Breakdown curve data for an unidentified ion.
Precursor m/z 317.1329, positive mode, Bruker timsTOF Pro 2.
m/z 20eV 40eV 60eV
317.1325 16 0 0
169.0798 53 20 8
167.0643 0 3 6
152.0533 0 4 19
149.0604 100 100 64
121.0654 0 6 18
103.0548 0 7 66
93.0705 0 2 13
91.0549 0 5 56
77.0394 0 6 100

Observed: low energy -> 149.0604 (C9H9O2+) base peak; high energy -> 77.0394 (C6H5+) base peak.
ADDUCT: [M+H]+
FORMULA: C17H20N2O2S
SMILES: CCc1cc(C(=O)N2CCC(c3nccs3)CC2)ccc1O
NAME: 2-ethyl-4-[4-(1,3-thiazol-2-yl)piperidine-1-carbonyl]phenol
